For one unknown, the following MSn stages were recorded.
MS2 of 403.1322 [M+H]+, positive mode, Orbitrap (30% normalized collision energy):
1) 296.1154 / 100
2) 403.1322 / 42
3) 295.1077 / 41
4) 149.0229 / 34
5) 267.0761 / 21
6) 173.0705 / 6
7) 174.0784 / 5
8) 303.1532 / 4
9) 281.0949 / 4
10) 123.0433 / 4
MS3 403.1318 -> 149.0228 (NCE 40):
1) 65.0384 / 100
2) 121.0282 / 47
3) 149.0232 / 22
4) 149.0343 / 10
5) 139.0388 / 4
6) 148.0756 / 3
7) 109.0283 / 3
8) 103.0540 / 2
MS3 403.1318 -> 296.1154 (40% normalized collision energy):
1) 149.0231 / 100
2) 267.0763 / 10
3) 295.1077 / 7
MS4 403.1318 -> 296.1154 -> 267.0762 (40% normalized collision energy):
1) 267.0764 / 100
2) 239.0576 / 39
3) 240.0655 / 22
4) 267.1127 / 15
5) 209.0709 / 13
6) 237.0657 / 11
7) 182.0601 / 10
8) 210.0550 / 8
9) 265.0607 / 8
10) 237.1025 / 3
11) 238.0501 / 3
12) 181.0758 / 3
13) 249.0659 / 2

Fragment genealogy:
C20H23N2O5S+ -(C12H18N2O2S)-> C8H5O3+
C20H23N2O5S+ -(C3H7O2S)-> C17H16N2O3+ -(C2H5)-> C15H11N2O3+
Q: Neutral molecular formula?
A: C20H22N2O5S
Q: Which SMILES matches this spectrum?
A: CCCS(=O)(=O)N1CCCc2ccc(NC(=O)c3ccc4c(c3)OCO4)cc21
